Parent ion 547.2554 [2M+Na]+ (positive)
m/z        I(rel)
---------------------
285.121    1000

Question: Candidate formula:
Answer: C14H18N2O3
Question: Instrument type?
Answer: Bruker timsTOF Pro 2
Question: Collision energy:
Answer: 20 eV
Question: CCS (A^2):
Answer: 230.9
